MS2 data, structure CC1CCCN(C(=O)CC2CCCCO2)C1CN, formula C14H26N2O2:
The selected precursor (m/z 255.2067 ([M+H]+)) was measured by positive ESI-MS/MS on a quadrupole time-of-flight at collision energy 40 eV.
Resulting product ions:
MODERATE, 5 to 30% at m/z 67.055,81.070,83.086,93.070,129.139,153.139,237.196.
MAJOR, over 30% at m/z 85.065,95.086,112.112,154.123,238.180.
Collision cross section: 165.2
